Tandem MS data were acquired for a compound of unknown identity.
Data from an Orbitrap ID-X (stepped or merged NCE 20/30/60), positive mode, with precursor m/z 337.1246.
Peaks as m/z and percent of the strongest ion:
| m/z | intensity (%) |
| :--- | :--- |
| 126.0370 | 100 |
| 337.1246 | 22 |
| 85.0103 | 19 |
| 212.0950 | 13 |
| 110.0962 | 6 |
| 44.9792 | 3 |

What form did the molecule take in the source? [M+H]+. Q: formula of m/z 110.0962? C7H12N+. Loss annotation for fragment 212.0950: C6H7NS. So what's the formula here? C16H21ClN4S. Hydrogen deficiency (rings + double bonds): 8. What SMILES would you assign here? Cc1nc(C)c(CN2C3CCC2CC(n2cc(Cl)cn2)C3)s1.
